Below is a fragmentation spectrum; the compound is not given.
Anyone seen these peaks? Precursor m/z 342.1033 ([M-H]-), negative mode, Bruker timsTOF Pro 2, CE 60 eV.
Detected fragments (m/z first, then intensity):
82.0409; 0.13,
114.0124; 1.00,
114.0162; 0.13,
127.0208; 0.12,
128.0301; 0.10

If [M-H]- is correct, the neutral compound is 342.1033 + 1.0073 = 343.1106 Da.
Of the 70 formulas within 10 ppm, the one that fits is C16H17N5O2S (+0.8 ppm, RDBE 11).
Explained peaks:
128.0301 C4H6N3S-, loss of C12H10N2O2
114.0124 C3H4N3S-, loss of C13H12N2O2
82.0409 C3H4N3-, loss of C13H12N2O2S
Structural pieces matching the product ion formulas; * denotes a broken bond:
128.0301 *Cn1c(C)nnc1S*
114.0124 *Sc1nnc(C)n1*
82.0409 *c1nnc(C)n1*
Pretty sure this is 2-(3-methyl-5-{[1-(5-phenyl-1,3-oxazol-2-yl)ethyl]sulfanyl}-4H-1,2,4-triazol-4-yl)acetamide, C16H17N5O2S, SMILES Cc1nnc(SC(C)c2ncc(-c3ccccc3)o2)n1CC(N)=O.
The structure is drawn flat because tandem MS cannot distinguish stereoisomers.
